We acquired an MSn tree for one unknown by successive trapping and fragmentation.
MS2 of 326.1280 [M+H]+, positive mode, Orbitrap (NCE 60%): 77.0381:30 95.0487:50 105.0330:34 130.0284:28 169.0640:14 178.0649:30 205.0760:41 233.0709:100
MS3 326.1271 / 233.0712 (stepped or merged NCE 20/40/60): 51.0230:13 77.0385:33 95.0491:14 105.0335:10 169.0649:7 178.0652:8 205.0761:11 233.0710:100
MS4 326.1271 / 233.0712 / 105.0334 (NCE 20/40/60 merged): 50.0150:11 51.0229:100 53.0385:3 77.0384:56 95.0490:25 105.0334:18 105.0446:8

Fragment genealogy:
C21H16N3O+, minus C6H7N gives C15H9N2O+, minus C8H4N2 gives C7H5O+
{"formula": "C21H15N3O", "name": "2-[(4-cyanobenzylidene)amino]-N-phenylbenzamide", "smiles": "N#Cc1ccc(C=Nc2ccccc2C(=O)Nc2ccccc2)cc1"}
